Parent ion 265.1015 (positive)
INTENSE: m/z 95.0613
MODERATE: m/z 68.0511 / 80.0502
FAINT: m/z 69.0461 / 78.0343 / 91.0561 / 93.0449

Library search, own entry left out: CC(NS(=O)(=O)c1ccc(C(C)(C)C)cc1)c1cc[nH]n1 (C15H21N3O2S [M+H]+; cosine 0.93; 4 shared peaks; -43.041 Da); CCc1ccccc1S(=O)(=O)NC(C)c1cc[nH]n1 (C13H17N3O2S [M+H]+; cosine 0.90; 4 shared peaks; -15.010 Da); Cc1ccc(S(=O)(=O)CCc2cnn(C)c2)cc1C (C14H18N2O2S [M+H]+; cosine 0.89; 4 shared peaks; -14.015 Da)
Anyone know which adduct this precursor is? [M+H]+
Calc. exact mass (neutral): 264.0932
Possible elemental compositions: C13H16N2O2S (+3.7 ppm), C11H18FO4P (+5.9 ppm), C5H12F4N6O2 (-5.9 ppm); 24 CHNOPSFCl formulas within 10 ppm
Give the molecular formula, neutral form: C13H16N2O2S
Fragmentation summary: 95.0613 C5H7N2+, 80.0502 C5H6N+, 78.0343 C5H4N+, 69.0461 C3H5N2+
What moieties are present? sulfone, benzene ring, pyrazole
Best-matching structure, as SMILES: Cc1ccc(S(=O)(=O)CCc2cn[nH]c2)cc1C
Which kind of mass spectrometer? Bruker timsTOF Pro 2
Collision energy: 60 eV
